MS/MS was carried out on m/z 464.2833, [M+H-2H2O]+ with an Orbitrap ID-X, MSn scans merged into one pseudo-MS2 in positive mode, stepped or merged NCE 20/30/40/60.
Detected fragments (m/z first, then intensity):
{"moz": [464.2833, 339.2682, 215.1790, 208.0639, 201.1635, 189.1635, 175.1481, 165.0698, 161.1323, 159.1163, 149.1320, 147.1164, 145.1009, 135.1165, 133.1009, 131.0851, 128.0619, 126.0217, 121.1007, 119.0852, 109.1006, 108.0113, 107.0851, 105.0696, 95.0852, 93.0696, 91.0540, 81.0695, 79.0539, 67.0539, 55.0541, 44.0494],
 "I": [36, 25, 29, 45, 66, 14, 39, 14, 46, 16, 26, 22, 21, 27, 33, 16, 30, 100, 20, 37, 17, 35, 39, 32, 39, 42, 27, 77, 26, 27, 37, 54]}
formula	C26H45NO6S
fragments	208.0639 C7H14NO4S+; 201.1635 C15H21+; 161.1323 C12H17+; 126.0217 C2H8NO3S+; 95.0852 C7H11+; 93.0696 C7H9+; 81.0695 C6H9+; 44.0494 C2H6N+
np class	Terpenoids > Steroids
smiles	CC(CCC(=O)NCCS(=O)(=O)O)C1CCC2C3CCC4CC(O)CCC4(C)C3CC(O)C12C
name	Taurodeoxycholic acid
main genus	Homo
